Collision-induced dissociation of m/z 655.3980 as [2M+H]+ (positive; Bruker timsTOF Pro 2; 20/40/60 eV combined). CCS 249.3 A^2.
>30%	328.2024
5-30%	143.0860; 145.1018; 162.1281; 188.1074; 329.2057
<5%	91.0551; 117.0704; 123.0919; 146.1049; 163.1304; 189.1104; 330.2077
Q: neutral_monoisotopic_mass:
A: 327.1947
Q: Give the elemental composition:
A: C19H25N3O2
Q: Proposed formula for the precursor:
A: C38H51N6O4+
Q: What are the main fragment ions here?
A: 328.2024 C19H26N3O2+, 188.1074 C12H14NO+, 162.1281 C11H16N+, 145.1018 C11H13+, 143.0860 C11H11+
Q: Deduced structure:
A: Cc1noc(C)c1CCNC(=O)N1CCC(Cc2ccccc2)C1
